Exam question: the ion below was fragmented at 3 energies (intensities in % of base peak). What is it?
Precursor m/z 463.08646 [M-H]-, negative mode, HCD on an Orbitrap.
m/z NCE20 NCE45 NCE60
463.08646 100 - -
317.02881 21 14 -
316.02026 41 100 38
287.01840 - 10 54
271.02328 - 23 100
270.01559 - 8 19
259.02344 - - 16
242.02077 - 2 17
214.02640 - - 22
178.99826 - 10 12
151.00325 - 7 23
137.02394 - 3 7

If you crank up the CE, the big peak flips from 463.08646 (C21H19O12-) to 271.02328 (C14H7O6-).
fragments: 317.02881 C15H9O8-, 316.02026 C15H8O8-, 287.01840 C14H7O7-, 271.02328 C14H7O6-, 270.01559 C14H6O6-, 259.02344 C13H7O6-, 242.02077 C13H6O5-, 214.02640 C12H6O4-
formula: C21H20O12
class: Phenylpropanoids and polyketides > Flavonoids > Flavonoid glycosides
name: Myricitrin
smiles: Oc1cc(-c2oc3cc(O)cc(O)c3c(=O)c2OC2OC(C)C(O)C(O)C2O)cc(O)c1O
